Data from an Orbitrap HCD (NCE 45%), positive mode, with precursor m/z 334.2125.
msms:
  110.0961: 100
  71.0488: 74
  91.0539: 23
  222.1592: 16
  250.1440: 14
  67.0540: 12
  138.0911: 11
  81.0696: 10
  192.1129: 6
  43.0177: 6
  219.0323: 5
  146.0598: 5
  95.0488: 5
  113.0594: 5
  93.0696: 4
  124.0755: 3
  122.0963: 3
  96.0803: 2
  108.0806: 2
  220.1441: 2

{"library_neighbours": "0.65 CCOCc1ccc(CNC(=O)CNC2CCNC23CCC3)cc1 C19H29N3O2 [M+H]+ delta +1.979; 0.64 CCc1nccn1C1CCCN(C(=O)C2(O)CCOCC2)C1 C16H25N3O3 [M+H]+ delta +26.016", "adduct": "[M+H]+", "candidate_formulas": "C18H27N3O3 (-0.1 ppm), C15H28FN3O4 (-3.5 ppm), C13H27F4N3O2 (+3.9 ppm), C11H24FN9O2 (+4.6 ppm); 8 CHNOPSFCl formulas within 5 ppm", "formula": "C18H27N3O3", "groups": "carboxylic acid, tertiary amine, pyrrolidine", "smiles": "CC(C)c1noc(C23CCCC2CN(CC2(CC(=O)O)CC2)C3)n1"}
